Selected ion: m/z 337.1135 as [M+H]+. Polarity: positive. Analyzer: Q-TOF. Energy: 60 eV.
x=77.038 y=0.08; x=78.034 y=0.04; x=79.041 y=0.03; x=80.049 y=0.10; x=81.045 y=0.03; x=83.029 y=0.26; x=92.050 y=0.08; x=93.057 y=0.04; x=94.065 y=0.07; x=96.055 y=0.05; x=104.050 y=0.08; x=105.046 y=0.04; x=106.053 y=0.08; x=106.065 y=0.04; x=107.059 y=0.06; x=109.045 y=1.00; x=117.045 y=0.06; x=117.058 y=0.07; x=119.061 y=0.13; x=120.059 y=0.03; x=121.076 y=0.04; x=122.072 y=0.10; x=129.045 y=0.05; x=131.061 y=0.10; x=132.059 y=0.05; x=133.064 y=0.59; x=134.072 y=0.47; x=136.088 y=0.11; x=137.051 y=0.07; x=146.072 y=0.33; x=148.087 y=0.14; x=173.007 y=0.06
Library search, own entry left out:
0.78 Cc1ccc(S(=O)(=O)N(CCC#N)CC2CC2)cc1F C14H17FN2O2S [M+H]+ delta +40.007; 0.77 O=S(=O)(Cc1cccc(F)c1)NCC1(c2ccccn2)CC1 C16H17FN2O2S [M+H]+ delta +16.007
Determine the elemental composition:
C15H17FN4O2S
Substructure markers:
109.045 = fluorobenzyl, 77.038 = phenyl
Elucidated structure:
c1ccc(F)c(S(=O)(=O)N2CCCC2c2ccc(N)nn2)c1C
